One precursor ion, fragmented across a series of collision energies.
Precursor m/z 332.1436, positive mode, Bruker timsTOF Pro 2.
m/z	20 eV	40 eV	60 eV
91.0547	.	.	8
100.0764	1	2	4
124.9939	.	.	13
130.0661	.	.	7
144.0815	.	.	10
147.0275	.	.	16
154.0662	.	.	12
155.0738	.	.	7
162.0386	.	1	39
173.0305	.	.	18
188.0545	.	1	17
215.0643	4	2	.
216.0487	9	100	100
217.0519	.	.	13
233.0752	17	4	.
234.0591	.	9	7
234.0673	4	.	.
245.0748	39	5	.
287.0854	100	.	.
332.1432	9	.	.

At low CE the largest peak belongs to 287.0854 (C15H15N2O2S+); by high CE, 216.0487 (C12H10NOS+) is largest.
1. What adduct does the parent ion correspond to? [M+H]+
2. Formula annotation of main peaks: 287.0854 C15H15N2O2S+; 245.0748 C13H13N2OS+; 233.0752 C12H13N2OS+; 216.0487 C12H10NOS+; 188.0545 C11H10NS+; 124.9939 C5H3NOS+
3. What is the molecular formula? C17H21N3O2S
4. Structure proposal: CN(C)C(=O)CCNC(=O)c1csc(CCc2ccccc2)n1
